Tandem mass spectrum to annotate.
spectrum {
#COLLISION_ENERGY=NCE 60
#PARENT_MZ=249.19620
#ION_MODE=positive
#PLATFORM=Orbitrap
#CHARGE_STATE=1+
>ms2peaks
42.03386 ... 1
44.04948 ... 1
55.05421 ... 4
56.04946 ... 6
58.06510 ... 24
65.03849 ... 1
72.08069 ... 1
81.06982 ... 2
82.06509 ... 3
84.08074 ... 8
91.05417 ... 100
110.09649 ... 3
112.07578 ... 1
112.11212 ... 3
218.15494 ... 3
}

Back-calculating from [M+H]+, 249.19620 - 1.0073 yields a neutral mass of 248.1889 Da.
We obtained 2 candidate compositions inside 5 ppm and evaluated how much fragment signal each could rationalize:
C15H24N2O +0.2 ppm, 100%
C12H25FN2O2 -4.4 ppm, 31%
C15H24N2O is favoured by the fragmentation data (+0.2 ppm; RDBE 5).
Going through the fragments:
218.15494 C14H20NO+, loss of methylamine (CH5N)
110.09649 C7H12N+, loss of C8H13NO
91.05417 C7H7+, loss of C8H18N2O; benzyl/tropylium
84.08074 C5H10N+, loss of C10H15NO; tetrahydropyridinium (piperidine type)
58.06510 C3H8N+, loss of C12H17NO
56.04946 C3H6N+, loss of C12H19NO
55.05421 C4H7+, loss of C11H18N2O
Conclusion: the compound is CNCCN1CCC(OCc2ccccc2)CC1, formula C15H24N2O.
